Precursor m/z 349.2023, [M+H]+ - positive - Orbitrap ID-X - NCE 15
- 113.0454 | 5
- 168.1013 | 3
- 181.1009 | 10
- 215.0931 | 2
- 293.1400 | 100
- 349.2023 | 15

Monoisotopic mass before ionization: 348.1950. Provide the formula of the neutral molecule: C21H24N4O. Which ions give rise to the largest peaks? 293.1400 C17H17N4O+, 181.1009 C14H13+, 113.0454 C3H5N4O+. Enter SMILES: CC(C)(C)n1cnc(C(=O)NCC(c2ccccc2)c2ccccc2)n1.
